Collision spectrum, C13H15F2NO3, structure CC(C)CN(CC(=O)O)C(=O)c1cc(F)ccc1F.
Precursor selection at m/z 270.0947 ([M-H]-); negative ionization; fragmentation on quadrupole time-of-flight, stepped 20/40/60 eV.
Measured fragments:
LARGE [> 30 %]:
93.0153	113.0215 [C6H3F2-]	149.0282 [C8H4FNO-]	206.0990 [C12H13FNO-]
MEDIUM [5–30 %]:
73.0091	270.0957 [C13H14F2NO3-]
SMALL [≤ 5 %]:
224.0883 [C12H12F2NO-]
CCS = 160.9
